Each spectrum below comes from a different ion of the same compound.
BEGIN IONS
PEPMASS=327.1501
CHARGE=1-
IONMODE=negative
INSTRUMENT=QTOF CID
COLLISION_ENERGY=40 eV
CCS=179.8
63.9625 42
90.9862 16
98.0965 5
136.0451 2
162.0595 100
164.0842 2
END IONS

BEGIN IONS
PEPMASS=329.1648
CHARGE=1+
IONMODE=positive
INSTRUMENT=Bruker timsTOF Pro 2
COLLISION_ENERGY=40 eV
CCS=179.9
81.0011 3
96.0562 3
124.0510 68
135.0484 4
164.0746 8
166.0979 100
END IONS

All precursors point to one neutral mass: 328.1574 from 327.1501 as [M-H]-; 328.1575 from 329.1648 as [M+H]+.
Q: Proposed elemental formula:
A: C14H24N4O3S
Q: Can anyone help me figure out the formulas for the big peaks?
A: from the [M+H]+ precursor, 166.0979 C8H12N3O+; 164.0746 C6H14NO2S+; 135.0484 C5H11O2S+; 124.0510 C5H6N3O+
Q: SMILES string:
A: CC1CN(C(=O)Nc2cn(C)nc2C(C)C)CCS(=O)(=O)C1
Q: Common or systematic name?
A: 6-methyl-N-[1-methyl-3-(propan-2-yl)-1H-pyrazol-4-yl]-1,1-dioxo-1lambda6,4-thiazepane-4-carboxamide
